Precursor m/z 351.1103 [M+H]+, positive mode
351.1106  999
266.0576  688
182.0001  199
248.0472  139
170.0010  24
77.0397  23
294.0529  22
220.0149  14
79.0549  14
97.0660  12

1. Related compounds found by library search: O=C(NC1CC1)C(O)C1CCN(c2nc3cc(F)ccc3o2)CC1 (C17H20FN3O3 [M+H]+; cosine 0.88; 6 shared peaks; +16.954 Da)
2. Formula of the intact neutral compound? C13H17F3N4O2S
3. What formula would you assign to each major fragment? 266.0576 C9H11F3N3OS+; 248.0472 C9H9F3N3S+; 182.0001 C4H3F3N3S+
4. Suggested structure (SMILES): O=C(NC1CC1)C(O)C1CCN(c2nnc(C(F)(F)F)s2)CC1
5. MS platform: Bruker timsTOF Pro 2
6. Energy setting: 20/40/60 eV combined
7. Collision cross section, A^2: 172.3
